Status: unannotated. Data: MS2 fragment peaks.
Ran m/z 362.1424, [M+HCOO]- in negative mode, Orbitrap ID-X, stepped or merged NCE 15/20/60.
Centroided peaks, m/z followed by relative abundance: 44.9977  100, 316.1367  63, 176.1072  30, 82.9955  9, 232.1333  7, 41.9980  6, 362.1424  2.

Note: [M+HCOO]- assumed; M = 362.1424 - 44.9982 = 317.1442 Da.
Taking C18H23NO2S from the 18 candidates at 5 ppm (-2.4 ppm error, RDBE 8).
Peak-by-peak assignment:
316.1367 C18H22NO2S-, loss of formic acid from the adduct (CH2O2)
232.1333 C14H18NO2-, loss of C5H6O2S
176.1072 C11H14NO-, loss of C8H10O3S
82.9955 C4H3S-, loss of C15H21NO4
41.9980 CNO-, loss of C18H24O3S; cyanate
Which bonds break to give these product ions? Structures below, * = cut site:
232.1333 *C(O)CCNC(=O)c1ccc(C(C)(C)C)cc1
176.1072 *NC(=O)c1ccc(C(C)(C)C)cc1
82.9955 *c1cccs1
Solution: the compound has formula C18H23NO2S and SMILES CC(C)(C)c1ccc(C(=O)NCCC(O)c2cccs2)cc1.
